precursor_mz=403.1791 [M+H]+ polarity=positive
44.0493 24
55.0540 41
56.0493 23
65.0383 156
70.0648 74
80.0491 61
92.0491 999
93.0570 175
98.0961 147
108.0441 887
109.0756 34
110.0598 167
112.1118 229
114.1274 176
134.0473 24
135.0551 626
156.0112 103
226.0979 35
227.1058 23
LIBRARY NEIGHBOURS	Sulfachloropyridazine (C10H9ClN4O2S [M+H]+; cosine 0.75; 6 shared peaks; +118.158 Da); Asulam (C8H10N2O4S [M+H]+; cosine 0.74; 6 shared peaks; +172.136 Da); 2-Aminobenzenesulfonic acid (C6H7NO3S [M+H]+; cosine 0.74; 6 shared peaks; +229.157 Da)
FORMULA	C20H26N4O3S
FRAGMENTS	135.0551 C7H7N2O+, 114.1274 C7H16N+, 112.1118 C7H14N+, 93.0570 C6H7N+, 92.0491 C6H6N+
SMILES	CC1CC(C)CN(S(=O)(=O)c2ccc(NC(=O)NCc3cccnc3)cc2)C1
INSTRUMENT	Orbitrap ID-X
COLLISION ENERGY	60% (normalized)
